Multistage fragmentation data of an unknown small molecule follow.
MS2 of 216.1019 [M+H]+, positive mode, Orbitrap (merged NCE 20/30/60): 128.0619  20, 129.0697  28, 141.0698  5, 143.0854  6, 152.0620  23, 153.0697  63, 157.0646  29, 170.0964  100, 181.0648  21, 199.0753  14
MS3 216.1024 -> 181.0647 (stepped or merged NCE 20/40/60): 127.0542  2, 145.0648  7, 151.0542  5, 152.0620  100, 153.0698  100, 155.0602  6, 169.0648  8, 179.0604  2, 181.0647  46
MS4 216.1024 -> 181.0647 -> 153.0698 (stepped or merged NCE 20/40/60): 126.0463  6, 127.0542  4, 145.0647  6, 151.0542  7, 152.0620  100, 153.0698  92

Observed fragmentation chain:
C13H14NO2+ -(H5NO)-> C13H9O+ -(CO)-> C12H9+
{"formula": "C13H13NO2", "smiles": "NC(Cc1ccc2ccccc2c1)C(=O)O", "name": "3-(2-Naphthyl)-L-alanine"}
